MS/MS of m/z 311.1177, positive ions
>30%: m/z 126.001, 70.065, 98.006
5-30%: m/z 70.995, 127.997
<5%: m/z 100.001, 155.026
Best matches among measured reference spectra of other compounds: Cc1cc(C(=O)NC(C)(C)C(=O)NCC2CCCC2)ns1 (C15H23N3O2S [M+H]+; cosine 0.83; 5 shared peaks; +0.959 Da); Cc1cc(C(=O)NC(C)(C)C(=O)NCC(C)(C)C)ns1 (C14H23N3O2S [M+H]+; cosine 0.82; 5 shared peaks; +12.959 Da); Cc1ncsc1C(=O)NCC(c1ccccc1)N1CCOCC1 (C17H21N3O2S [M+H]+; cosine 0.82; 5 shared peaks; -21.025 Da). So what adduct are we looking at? [M+H]+. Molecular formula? C13H18N4O3S. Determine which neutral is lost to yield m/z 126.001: C8H15N3O2. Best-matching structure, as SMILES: CNC(=O)C1CCCN1C(=O)CNC(=O)c1cc(C)sn1. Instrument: Bruker timsTOF Pro 2. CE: 60 eV. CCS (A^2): 171.6.
